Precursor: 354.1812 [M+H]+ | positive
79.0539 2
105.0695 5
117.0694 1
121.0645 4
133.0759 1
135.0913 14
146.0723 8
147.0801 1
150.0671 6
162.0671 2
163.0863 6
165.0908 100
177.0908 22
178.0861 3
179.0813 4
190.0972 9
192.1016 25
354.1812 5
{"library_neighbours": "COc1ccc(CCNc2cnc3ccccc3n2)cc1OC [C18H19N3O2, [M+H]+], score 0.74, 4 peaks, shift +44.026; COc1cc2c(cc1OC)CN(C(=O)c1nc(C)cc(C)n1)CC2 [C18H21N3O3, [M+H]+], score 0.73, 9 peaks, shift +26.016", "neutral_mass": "353.1739", "formula": "C20H23N3O3", "fragments": "192.1016 C11H14NO2+, 190.0972 C10H12N3O+, 177.0908 C11H13O2+, 165.0908 C10H13O2+, 163.0863 C9H11N2O+, 135.0913 C8H11N2+, 121.0645 C8H9O+, 105.0695 C8H9+", "diagnostic_ions": "121.0645 = methoxybenzyl", "smiles": "COc1cc2c(cc1OC)CN(C(=O)c1cc3c(nn1)CCCC3)CC2", "instrument": "Orbitrap ID-X", "collision_energy": "NCE 45%"}
